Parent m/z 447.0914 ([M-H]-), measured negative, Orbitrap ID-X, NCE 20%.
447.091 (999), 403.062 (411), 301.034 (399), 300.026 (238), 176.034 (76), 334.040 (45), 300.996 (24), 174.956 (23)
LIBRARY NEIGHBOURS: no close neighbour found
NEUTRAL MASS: 448.1006
FORMULA: C21H20O11
RDBE: 12
CLASS: Flavonoid glycosides
NP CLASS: Shikimates and Phenylpropanoids; Flavonoids; Flavonols
NAME: quercitrin
SMILES: c1(-c2oc3cc(O)cc(O)c3c(=O)c2OC2OC(C)C(O)C(O)C2O)ccc(O)c(O)c1
REPORTED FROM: Hypericum perforatum, Malus pumila, Malus domestica and others
